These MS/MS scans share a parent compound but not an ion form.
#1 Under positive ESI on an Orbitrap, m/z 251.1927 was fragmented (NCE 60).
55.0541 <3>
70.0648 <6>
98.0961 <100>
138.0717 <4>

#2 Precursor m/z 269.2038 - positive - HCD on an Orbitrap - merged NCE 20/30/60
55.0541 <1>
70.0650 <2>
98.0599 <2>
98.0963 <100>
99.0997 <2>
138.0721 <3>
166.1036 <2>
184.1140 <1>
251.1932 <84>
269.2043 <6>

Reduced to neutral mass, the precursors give 286.2066 from 251.1927 as [M+H-2H2O]+; 286.2071 from 269.2038 as [M+H-H2O]+.
{"formula": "C13H27BN2O4", "fragments": "from the [M+H-2H2O]+ precursor, 138.0717 C6H9BNO2+, 98.0961 C6H12N+, 70.0648 C4H8N+, 55.0541 C4H7+", "name": "Arginase inhibitor 1", "smiles": "C(CCCB(O)O)C(N)(CCN1CCCCC1)C(=O)O"}
